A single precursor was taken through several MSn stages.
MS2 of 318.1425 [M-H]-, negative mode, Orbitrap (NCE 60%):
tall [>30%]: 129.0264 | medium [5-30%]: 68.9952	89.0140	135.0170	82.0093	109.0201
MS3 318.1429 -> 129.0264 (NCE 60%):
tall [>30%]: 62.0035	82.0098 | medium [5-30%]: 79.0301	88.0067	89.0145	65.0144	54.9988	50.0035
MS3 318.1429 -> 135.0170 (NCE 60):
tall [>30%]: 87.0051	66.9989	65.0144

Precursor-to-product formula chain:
C14H19F3N3O2- -(C9H16FNO2)-> C5H3F2N2-
C14H19F3N3O2- -(C10H17NO2)-> C4H2F3N2-
Q: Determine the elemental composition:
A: C14H20F3N3O2
Q: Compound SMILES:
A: CC1(C)CC(NC(=O)Cn2ccc(C(F)(F)F)n2)C(C)(C)O1
